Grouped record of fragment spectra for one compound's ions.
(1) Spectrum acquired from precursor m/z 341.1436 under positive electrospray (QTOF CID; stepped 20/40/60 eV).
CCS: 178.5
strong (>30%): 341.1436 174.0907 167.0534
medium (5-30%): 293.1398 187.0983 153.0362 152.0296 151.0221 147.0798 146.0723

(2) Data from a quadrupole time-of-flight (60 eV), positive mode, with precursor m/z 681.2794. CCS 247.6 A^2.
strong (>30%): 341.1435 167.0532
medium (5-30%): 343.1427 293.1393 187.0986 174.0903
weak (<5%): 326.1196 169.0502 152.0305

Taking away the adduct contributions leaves 340.1363 from 341.1436 as [M+H]+, 340.1361 from 681.2794 as [2M+H]+.
formula: C18H20N4OS
fragments: from the [2M+H]+ precursor, 341.1435 C18H21N4OS+, 187.0986 C10H11N4+, 167.0532 C9H11OS+
smiles: c1c(CNc2cccc(-c3nncn3C)c2)ccc(SC)c1OC
